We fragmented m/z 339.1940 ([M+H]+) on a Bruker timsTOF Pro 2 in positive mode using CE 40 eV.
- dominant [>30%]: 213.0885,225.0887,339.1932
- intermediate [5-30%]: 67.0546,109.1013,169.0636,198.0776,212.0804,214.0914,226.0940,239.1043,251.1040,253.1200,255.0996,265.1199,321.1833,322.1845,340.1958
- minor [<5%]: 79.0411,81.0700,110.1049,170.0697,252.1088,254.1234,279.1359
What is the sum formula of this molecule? C18H22N6O. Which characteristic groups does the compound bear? pyridine. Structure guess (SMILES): C1CCC(C)(C)OC1CNc1ccc2nnc(-c3ccncc3)n2n1. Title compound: N-[(6,6-dimethyloxan-2-yl)methyl]-3-(pyridin-4-yl)-[1,2,4]triazolo[4,3-b]pyridazin-6-amine.
